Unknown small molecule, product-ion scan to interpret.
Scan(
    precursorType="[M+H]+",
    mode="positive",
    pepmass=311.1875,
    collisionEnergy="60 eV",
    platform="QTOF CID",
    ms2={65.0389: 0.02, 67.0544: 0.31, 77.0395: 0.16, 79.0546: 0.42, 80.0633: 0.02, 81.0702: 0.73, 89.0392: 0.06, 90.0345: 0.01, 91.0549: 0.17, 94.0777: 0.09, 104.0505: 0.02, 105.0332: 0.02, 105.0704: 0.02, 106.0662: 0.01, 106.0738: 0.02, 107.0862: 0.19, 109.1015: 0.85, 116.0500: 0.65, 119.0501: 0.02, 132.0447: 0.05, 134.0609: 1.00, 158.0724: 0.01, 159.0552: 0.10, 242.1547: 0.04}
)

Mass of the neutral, [M+H]+ basis: 311.1875 - 1.0073 = 310.1802 Da
Entry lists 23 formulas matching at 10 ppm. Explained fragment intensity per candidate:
C15H23FN4O2 -0.9 ppm, 98%
C16H27N2O2P -2.6 ppm, 97%
C18H22N4O +2.8 ppm, 100%
Fragment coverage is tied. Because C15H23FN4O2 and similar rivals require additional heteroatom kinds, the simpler C18H22N4O is chosen (+2.8 ppm; RDBE 10).
Observed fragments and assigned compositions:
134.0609 C8H8NO+, loss of C10H15N3
116.0500 C8H6N+, loss of C10H17N3O
109.1015 C8H13+, loss of C10H10N4O
107.0862 C8H11+, loss of C10H12N4O
81.0702 C6H9+, loss of C12H14N4O
79.0546 C6H7+, loss of C12H16N4O
67.0544 C5H7+, loss of C13H16N4O
The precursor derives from N-({bicyclo[2.2.1]heptan-1-yl}methyl)-2-[(1H-1,2,4-triazol-1-yl)methyl]benzamide (C18H22N4O), SMILES O=C(NCC12CCC(CC1)C2)c1ccccc1Cn1cncn1.
